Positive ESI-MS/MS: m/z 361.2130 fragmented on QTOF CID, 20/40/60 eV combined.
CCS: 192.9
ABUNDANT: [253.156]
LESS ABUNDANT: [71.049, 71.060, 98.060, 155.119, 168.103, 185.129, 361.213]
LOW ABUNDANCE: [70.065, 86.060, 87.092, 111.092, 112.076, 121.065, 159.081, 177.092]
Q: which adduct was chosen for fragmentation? [M+H]+. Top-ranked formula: C20H28N2O4. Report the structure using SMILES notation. Cc1ccccc1OCCCC(=O)N1CCN(C(=O)C2CCCO2)CC1.
